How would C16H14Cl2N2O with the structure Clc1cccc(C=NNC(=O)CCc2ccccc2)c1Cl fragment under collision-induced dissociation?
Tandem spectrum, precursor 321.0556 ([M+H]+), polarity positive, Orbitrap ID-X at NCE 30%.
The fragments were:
{"peak_list": [[91.054, 9], [105.070, 51], [130.065, 9], [132.081, 7], [133.064, 2], [153.021, 2], [171.972, 39], [173.987, 6], [188.998, 100], [267.069, 8], [303.046, 12], [321.056, 16]]}
